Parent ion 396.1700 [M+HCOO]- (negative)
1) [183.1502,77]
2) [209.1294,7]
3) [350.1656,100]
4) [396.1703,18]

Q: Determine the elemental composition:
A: C18H26ClN3O2
Q: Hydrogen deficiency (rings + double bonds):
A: 7
Q: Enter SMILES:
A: O=C(CC1CCCCC1)NCCNC(=O)NCc1ccccc1Cl
Q: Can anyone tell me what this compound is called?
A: N-[2-({[(2-chlorophenyl)methyl]carbamoyl}amino)ethyl]-2-cyclohexylacetamide
Q: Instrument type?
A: Bruker timsTOF Pro 2
Q: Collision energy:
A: stepped 20/40/60 eV
Q: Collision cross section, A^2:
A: 199.8
